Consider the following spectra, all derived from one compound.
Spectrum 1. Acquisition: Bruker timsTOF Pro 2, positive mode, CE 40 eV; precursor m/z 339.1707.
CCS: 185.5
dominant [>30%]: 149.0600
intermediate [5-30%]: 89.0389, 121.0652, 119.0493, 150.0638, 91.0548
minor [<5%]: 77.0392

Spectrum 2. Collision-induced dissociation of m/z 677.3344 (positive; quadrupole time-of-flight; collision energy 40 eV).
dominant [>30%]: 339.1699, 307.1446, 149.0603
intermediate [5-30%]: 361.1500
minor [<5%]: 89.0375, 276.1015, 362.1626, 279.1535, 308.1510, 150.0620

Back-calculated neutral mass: 338.1634 from 339.1707 as [M+H]+, 338.1636 from 677.3344 as [2M+H]+.
{"formula": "C20H22N2O3", "fragments": "from the [M+H]+ precursor, 149.0600 C9H9O2+, 121.0652 C8H9O+, 119.0493 C8H7O+, 91.0548 C7H7+, 89.0389 C7H5+", "smiles": "C1CC(N(C)C(=O)c2cccc(COC)c2)C(=O)N1c1ccccc1"}
